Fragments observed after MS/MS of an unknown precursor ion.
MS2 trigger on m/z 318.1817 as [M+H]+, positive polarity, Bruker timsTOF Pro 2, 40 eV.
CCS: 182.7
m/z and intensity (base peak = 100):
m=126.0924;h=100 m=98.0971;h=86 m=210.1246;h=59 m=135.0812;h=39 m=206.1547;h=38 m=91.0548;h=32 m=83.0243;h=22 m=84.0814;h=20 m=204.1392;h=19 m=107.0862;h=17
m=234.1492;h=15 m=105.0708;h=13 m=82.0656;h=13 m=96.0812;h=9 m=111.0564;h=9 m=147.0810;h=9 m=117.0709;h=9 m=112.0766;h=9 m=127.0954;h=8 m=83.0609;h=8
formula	C17H23N3O3
groups	tertiary amine; benzene ring; morpholine
smiles	Cc1cccc(OCCN2CC(C)OC(c3nc(C)no3)C2)c1
